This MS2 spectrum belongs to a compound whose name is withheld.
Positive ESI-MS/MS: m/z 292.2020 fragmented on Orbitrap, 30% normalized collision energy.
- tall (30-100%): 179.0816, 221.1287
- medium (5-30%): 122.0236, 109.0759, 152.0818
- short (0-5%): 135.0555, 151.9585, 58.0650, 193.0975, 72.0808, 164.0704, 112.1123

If [M+H]+ is correct, the neutral compound is 292.2020 - 1.0073 = 291.1947 Da.
5 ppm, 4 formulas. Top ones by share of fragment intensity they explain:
C16H25N3O2 +0.2 ppm, 99%
C9H25N9S -2.2 ppm, 83%
C11H26ClN7 +3.1 ppm, 81%
The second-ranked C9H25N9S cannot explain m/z 122.0236, whereas C16H25N3O2 assigns it as C6H4NO2+.
Best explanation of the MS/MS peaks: C16H25N3O2 (+0.2 ppm, RDBE 6).
Formulas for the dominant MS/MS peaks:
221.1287 C12H17N2O2+, loss of C4H9N
179.0816 C9H11N2O2+, loss of C7H15N
122.0236 C6H4NO2+, loss of C10H22N2
109.0759 C6H9N2+, loss of C10H17NO2
Product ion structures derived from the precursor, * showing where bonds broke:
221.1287 *C(C)CNC(=O)c1ccc(OC(C)C)nc1
179.0816 *NC(=O)c1ccc(OC(C)C)nc1
122.0236 *Oc1ccc(C(*)=O)cn1
Spectrum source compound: CC(C)Oc1ccc(C(=O)NCC(C)N(C)C2CC2)cn1, C16H25N3O2.
